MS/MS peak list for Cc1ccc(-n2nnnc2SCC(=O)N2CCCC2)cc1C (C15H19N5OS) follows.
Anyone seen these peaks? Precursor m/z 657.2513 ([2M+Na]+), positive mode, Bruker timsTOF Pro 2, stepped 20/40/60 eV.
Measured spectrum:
(92.047 16)|(134.058 7)|(167.038 20)|(241.041 4)|(312.115 23)|(340.121 100)
Ion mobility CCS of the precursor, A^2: 258.0
